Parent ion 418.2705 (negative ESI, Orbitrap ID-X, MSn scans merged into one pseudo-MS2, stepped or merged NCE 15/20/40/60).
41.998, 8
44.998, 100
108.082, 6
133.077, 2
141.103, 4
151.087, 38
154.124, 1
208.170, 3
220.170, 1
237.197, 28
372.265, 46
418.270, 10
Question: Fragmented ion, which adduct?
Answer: [M+HCOO]-
Question: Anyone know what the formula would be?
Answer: C22H35N3O2
Question: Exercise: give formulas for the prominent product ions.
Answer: 372.265 C22H34N3O2-; 237.197 C14H25N2O-; 151.087 C8H11N2O-
Question: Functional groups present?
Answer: amide; piperidine
Question: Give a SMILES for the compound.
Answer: Cc1[nH]c(C(=O)N2CCC(CC(=O)NC3CCCCCC3)CC2)c(C)c1C
Question: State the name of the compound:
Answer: N-cycloheptyl-2-[1-(3,4,5-trimethyl-1H-pyrrole-2-carbonyl)piperidin-4-yl]acetamide
